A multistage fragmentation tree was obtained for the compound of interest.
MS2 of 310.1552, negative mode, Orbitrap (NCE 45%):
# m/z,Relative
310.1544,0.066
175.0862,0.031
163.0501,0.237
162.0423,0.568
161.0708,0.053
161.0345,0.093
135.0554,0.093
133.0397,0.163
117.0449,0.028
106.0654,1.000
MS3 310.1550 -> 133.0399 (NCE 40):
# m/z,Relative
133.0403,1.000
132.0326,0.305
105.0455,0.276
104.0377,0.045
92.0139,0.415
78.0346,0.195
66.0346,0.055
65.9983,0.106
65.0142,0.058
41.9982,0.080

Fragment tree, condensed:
C18H20N3O2- -(C11H15NO)-> C7H5N2O-
The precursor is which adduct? [M-H]-. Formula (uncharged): C18H21N3O2. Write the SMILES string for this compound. CN(CCCNc1cccc2c1NC(=O)CO2)c1ccccc1.
